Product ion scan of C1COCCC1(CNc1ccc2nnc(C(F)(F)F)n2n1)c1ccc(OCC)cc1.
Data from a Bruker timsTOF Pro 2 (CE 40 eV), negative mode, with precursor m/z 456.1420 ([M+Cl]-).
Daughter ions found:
# m/e	Abundance [%]	label
187.024	100.0	C6H2F3N4-
188.019	2.3
215.043	15.4
420.164	43.4	C20H21F3N5O2-
Collision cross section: 286.6
